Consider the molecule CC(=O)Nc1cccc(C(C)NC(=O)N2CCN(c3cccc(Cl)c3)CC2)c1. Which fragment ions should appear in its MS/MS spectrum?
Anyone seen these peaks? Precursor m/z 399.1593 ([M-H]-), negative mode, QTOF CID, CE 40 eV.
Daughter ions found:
Mass, Abund, annotation
160.0762, 100, C10H10NO-
195.0685, 7, 
203.0882, 19, 
204.0858, 8, 
204.0885, 17, 
215.1272, 4, 
237.1121, 15, 
Ion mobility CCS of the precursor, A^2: 197.8
